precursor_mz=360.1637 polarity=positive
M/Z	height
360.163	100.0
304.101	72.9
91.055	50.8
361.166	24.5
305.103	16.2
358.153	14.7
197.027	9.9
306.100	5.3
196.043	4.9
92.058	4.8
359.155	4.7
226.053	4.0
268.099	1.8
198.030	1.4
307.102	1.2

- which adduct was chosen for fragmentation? [M+H]+
- Exact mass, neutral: 359.1555
- Possible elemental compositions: C15H28F3NOS2 (0.0 ppm), C20H25NO3S (+2.5 ppm), C13H26FNO9 (-7.6 ppm); 61 CHNOPSFCl formulas within 10 ppm
- What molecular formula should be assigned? C20H25NO3S
- Which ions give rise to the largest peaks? 91.055 C7H7+
- Characteristic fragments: 91.055 = benzyl/tropylium
- Record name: N-benzyl-N-(butan-2-yl)-3-methanesulfonyl-4-methylbenzamide
- Which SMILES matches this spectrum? CCC(C)N(Cc1ccccc1)C(=O)c1ccc(C)c(S(C)(=O)=O)c1
- MS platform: Bruker timsTOF Pro 2
- Energy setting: 20 eV
- Collision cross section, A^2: 186.9
